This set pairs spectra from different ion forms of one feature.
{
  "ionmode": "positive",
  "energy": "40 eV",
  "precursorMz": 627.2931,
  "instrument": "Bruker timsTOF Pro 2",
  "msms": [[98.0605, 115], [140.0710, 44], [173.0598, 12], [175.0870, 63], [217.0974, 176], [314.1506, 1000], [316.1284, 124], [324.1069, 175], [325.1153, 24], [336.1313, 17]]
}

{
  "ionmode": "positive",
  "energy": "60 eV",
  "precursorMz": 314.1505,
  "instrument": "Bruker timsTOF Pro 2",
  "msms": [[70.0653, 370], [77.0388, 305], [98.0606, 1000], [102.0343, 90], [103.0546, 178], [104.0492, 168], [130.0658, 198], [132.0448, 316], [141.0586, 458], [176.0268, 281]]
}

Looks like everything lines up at 313.1429 from 627.2931 as [2M+H]+, 313.1432 from 314.1505 as [M+H]+ neutral.
What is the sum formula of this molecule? C17H19N3O3. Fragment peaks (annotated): from the [2M+H]+ precursor, 314.1506 C17H20N3O3+; 217.0974 C12H13N2O2+; 175.0870 C10H11N2O+; 140.0710 C7H10NO2+; 98.0605 C5H8NO+. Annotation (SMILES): N#Cc1ccc(OC2CN(C(=O)CC3CCCC(=O)N3)C2)cc1.
